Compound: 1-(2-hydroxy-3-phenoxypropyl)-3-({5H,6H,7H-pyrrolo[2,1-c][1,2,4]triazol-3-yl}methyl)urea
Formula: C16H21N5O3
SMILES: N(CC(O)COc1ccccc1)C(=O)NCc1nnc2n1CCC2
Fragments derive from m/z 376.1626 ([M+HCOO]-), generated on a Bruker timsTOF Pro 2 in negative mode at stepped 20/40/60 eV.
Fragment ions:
93.0355	95	C6H5O-
163.0630	2	C7H7N4O-
191.0935	9	C9H11N4O-
236.1157	100	C10H14N5O2-
237.1131	3
330.1564	42	C16H20N5O3-
376.1606	2
CCS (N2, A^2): 188.6
